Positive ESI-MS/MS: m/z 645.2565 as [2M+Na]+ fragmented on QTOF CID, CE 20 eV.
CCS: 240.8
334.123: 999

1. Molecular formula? C16H19F2NO3
2. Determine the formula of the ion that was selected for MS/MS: C32H38F4N2NaO6+
